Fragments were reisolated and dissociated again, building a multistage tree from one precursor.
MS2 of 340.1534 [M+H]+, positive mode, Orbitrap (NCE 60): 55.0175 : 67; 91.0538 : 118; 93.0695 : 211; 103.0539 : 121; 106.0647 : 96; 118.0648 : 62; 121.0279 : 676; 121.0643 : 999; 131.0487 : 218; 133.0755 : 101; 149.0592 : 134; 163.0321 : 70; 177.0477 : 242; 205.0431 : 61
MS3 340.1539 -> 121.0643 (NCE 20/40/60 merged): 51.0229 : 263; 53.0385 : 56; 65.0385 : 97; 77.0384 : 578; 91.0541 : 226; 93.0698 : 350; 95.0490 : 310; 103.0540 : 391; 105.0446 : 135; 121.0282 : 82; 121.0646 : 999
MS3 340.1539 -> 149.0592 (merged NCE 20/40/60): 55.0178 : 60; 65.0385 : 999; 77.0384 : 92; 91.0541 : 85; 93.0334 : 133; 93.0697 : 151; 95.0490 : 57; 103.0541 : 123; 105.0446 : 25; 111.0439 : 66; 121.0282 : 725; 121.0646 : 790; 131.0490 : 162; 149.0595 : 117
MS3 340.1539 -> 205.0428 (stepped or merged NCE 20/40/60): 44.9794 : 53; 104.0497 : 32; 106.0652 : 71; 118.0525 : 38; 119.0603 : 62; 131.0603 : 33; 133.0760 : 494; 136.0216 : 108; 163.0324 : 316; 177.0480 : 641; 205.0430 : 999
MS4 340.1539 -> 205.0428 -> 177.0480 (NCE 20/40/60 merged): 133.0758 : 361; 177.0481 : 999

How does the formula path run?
C20H22NO4+ -(C12H13NO3)-> C8H9O+
C20H22NO4+ -(C11H13NO2)-> C9H9O2+
Based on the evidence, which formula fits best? C20H21NO4. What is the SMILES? CCOc1ccccc1C(=O)NCC(C)(O)c1cc2ccccc2o1.
